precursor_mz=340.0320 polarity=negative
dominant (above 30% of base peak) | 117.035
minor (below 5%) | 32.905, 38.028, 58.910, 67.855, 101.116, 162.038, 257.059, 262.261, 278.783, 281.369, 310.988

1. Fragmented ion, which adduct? [M-H]-
2. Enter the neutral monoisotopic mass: 341.0392
3. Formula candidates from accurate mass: C10H11F4N5S2 (+0.2 ppm), C14H15NO5S2 (+0.3 ppm), C17H12ClN3OS (+0.9 ppm), C14H13ClFN3O2S (-2.4 ppm), C10H13ClFN3O7 (-9.8 ppm); 105 CHNOPSFCl formulas within 10 ppm
4. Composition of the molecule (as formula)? C14H15NO5S2
5. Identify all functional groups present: carboxylic acid, sulfonamide, thioether, benzene ring, furan
6. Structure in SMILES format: Cc1c(C(=O)O)oc2ccc(S(=O)(=O)N3CCSCC3)cc12
7. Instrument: Bruker timsTOF Pro 2
8. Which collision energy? 60 eV
9. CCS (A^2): 246.0
